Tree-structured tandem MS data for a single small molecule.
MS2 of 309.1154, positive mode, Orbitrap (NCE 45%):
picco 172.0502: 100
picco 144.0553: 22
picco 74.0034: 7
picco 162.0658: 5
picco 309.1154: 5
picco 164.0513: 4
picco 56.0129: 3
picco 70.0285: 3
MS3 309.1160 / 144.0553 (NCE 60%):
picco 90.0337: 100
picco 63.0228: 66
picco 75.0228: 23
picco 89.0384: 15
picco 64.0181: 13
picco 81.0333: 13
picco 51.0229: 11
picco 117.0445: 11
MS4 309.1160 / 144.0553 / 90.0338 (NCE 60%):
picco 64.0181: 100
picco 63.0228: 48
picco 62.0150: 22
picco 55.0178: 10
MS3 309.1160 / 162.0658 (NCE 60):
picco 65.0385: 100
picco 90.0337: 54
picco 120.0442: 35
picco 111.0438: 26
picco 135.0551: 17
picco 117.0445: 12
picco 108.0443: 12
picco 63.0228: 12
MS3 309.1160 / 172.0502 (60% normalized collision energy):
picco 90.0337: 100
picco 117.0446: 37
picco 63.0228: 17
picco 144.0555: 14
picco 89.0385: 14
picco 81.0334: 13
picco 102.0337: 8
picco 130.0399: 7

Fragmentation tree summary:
C14H15F2N4O2+, minus C6H9F2NO2 gives C8H6N3+, minus C2H2N2 gives C6H4N+
C14H15F2N4O2+, minus C5H9F2NO gives C9H6N3O+
Q: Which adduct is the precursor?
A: [M+H]+
Q: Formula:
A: C14H14F2N4O2
Q: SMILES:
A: O=C(c1ccc(-c2ncn[nH]2)cc1)N1CCOC(C(F)F)C1
